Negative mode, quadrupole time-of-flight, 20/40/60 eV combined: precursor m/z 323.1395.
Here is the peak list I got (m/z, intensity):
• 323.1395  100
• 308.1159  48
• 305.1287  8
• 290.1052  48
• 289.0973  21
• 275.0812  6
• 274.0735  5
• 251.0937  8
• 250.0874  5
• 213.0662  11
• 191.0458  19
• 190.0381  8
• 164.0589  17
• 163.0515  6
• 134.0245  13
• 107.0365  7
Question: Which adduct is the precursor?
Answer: [M-H]-
Question: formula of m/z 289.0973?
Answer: C18H13N2O2-
Question: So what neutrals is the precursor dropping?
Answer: CH3 (a methyl radical) to 308.1159
Question: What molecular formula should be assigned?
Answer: C19H20N2O3
Question: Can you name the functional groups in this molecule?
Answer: amide; methoxy; benzene ring
Question: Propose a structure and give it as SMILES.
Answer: CNC(=O)c1cc(OC)ccc1NC(=O)C1CC1c1ccccc1
